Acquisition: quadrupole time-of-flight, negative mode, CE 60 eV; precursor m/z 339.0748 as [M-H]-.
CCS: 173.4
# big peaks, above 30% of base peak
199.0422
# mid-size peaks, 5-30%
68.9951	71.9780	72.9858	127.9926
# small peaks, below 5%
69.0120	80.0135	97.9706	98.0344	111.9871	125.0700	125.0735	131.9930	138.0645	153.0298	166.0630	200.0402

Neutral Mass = 340.0817
Fragments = 131.9930 C4H3FNOS-; 127.9926 C3H2N3OS-; 68.9951 CF3-
Formula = C11H15F3N4O3S
Groups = amide, thioether, trifluoromethyl
Smiles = O=c1[nH]nc(SCC(=O)NCC(F)(F)F)n1CC1CCCO1
